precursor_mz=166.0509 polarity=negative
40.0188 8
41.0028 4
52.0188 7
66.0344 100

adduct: [M-H]-
candidate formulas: C8H9NO3 (-0.4 ppm), C6H11F2NS (+0.9 ppm)
formula: C8H9NO3
fragments: 66.0344 C4H4N-, 52.0188 C3H2N-, 40.0188 C2H2N-
smiles: O=C(O)c1onc2c1CCCC2
instrument: Orbitrap ID-X
collision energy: NCE 60
